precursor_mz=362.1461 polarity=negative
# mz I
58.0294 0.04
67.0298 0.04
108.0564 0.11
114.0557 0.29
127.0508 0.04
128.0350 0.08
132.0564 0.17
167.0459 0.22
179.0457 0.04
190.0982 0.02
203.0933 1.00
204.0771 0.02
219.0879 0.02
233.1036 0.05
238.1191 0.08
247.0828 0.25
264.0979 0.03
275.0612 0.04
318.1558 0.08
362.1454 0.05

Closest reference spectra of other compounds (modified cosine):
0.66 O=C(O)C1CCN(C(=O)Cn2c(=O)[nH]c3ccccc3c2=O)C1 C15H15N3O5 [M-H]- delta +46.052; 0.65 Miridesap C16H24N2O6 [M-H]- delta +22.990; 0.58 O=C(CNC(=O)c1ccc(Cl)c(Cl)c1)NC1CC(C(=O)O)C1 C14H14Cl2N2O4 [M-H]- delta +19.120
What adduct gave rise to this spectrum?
[M-H]-
Predicted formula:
C16H21N5O5
Double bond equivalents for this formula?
9
To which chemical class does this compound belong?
Organic Polymers / Polypeptides
Give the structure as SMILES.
O=C1CCC(C(=O)NC(Cc2cnc[nH]2)C(=O)N2CCCC2C(=O)O)N1
Compound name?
Pglu-his-pro
Instrument:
Orbitrap ID-X
Collision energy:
30% (normalized)
